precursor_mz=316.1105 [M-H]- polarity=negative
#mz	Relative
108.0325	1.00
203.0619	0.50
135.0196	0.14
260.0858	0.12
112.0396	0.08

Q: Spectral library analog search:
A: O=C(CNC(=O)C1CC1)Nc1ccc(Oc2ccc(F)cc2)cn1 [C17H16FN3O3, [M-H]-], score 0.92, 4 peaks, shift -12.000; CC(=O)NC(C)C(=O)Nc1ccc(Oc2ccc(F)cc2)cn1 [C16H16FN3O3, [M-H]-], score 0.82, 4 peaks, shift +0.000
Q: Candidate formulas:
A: C16H16FN3O3 (+0.7 ppm), C9H24N3O5PS (+1.1 ppm), C12H20F4NO2P (+3.1 ppm), C8H17F2N5O6 (+9.7 ppm); 52 CHNOPSFCl formulas within 10 ppm
Q: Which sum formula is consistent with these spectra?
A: C16H16FN3O3
Q: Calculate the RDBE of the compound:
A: 10
Q: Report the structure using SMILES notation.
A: c1cc(Oc2ccc(NC(=O)CNC(=O)CC)nc2)ccc1F
Q: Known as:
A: N-({[5-(4-fluorophenoxy)pyridin-2-yl]carbamoyl}methyl)propanamide
Q: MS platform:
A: Bruker timsTOF Pro 2
Q: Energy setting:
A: 40 eV
Q: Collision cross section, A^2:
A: 193.6
